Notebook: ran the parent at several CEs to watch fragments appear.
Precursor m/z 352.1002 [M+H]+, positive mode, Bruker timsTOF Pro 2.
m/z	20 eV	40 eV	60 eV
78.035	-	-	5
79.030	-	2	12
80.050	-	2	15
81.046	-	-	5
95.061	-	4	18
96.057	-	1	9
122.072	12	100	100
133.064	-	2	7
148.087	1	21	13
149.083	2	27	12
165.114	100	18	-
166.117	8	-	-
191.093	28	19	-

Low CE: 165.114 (C8H13N4+) most intense. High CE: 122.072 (C6H8N3+) most intense.
Q: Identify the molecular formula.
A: C15H18ClN5OS
Q: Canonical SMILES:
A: C1CN(C(=O)NCCc2ccc(Cl)s2)CCN1c1ncccn1
